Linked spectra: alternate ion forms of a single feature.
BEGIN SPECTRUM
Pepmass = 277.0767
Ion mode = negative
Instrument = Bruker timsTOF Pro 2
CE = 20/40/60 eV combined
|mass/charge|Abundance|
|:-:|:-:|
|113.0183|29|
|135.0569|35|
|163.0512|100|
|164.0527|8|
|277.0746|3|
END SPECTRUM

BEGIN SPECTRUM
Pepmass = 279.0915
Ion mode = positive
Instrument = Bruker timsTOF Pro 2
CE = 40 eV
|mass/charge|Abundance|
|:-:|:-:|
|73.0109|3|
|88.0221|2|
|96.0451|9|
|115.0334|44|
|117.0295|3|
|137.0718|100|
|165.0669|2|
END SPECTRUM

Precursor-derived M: 278.0840 from 277.0767 as [M-H]-, 278.0842 from 279.0915 as [M+H]+.
Formula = C12H14N4O2S
Fragments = from the [M+H]+ precursor, 137.0718 C7H9N2O+; 115.0334 C4H7N2S+
Smiles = Cc1csc(NC(=O)Cc2c(C)nc(C)[nH]c2=O)n1
